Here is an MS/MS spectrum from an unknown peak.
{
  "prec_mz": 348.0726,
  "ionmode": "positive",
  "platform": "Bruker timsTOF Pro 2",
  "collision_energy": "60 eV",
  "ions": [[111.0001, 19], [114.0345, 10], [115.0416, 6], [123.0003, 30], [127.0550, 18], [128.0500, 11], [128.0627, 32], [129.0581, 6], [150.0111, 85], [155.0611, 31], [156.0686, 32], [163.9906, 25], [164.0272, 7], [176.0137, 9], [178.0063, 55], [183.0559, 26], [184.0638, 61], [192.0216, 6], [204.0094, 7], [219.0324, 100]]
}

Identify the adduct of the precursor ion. [M+H]+. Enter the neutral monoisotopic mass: 347.0648. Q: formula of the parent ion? C14H14ClF3N3O2+. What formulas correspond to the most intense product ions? 219.0324 C11H8ClN2O+, 183.0559 C11H7N2O+. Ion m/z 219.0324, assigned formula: C11H8ClN2O+. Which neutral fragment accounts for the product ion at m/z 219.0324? C3H6F3NO. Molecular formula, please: C14H13ClF3N3O2. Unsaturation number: 8. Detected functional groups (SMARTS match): amide, alcohol, benzene ring, pyrazole, trifluoromethyl, aryl chloride. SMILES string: c1(-c2ccccc2Cl)nn(C)cc1C(=O)NC(CO)C(F)(F)F.
